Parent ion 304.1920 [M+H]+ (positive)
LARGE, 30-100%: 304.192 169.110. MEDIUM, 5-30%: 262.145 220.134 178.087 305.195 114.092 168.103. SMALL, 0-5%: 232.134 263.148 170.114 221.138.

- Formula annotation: C18H25NO3
- Top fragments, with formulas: 262.145 C15H20NO3+; 220.134 C13H18NO2+; 169.110 C9H15NO2+
- SMILES: CC(C)c1ccc(OC2CCN(C3CCOCC3)C2=O)cc1
- Which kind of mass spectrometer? Bruker timsTOF Pro 2
- Collision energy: 20 eV
